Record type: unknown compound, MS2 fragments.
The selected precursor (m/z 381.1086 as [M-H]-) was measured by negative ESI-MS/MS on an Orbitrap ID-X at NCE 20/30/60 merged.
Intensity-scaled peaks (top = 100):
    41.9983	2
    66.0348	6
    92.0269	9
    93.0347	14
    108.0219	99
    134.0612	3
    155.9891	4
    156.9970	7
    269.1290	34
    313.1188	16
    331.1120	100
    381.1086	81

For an [M-H]- ion, the uncharged species has mass 381.1086 + 1.0073 = 382.1159 Da.
71 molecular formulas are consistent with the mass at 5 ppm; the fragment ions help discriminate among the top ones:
C18H20F2N2O3S -1.0 ppm, 100%
C13H21ClF2N6OS +1.2 ppm, 100%
C12H21F2N6O2PS +1.7 ppm, 100%
C13H20F6N2O2S +2.4 ppm, 97%
Coverage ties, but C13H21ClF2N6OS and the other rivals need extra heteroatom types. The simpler C18H20F2N2O3S is right (-1.0 ppm; RDBE 9).
Taking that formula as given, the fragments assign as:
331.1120 C17H19N2O3S-, loss of CF2
156.9970 C6H5O3S-, loss of C12H14F2N2
155.9891 C6H4O3S-, loss of C12H15F2N2
93.0347 C6H5O-, loss of C12H14F2N2O2S
92.0269 C6H4O-, loss of C12H15F2N2O2S
Bond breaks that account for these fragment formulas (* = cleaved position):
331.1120 *Oc1ccccc1S(=O)(=O)Nc1cccc2c1CN(CCC)C2
156.9970 *Oc1ccccc1S(*)(=O)=O
155.9891 *Oc1ccccc1S(*)(=O)=O
93.0347 *Oc1ccccc1*
So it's CCCN1Cc2cccc(NS(=O)(=O)c3ccccc3OC(F)F)c2C1, which fits C18H20F2N2O3S.
